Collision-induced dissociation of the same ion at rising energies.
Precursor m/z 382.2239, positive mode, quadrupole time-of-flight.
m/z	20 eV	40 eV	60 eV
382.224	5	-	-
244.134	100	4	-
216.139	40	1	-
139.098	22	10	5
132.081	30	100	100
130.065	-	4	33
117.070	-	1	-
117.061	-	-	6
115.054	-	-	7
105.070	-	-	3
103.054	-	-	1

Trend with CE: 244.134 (C15H18NO2+) dominant early, 132.081 (C9H10N+) dominant late.
PRECURSOR_TYPE: [M+H]+
Top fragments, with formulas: 244.134 C15H18NO2+; 216.139 C14H18NO+; 139.098 C6H11N4+; 132.081 C9H10N+; 130.065 C9H8N+
Neutral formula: C21H27N5O2
Top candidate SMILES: Cc1nnc(NC(=O)C2Cc3ccccc3CN2C(=O)CC(C)C)n1C1CC1
